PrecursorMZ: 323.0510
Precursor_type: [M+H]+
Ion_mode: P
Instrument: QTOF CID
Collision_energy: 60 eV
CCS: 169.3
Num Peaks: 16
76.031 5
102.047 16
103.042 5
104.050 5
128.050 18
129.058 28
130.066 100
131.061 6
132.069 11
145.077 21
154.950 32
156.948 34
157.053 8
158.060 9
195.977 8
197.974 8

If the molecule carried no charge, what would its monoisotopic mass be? 322.0429. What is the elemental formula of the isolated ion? C13H16BrN4O+. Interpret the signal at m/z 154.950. C6H4Br+. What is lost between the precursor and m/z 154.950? C7H12N4O. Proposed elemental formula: C13H15BrN4O. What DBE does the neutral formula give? 8. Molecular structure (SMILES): Cc1c(C(=O)NC(C)C)nnn1-c1cccc(Br)c1.
